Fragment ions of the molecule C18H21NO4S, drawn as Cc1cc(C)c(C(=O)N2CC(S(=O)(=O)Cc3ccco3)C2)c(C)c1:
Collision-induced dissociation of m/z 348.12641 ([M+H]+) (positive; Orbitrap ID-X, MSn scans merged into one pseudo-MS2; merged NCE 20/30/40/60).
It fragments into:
```
65.03848|176 <C5H5+>
77.03845|161 <C6H5+>
78.04627|83
81.03315|293 <C5H5O+>
91.05407|661
95.04898|112
103.05406|96 <C8H7+>
104.06188|114 <C8H8+>
117.06970|141 <C9H9+>
119.08536|719 <C9H11+>
147.08022|1000 <C10H11O+>
348.12585|93 <C18H22NO4S+>
```
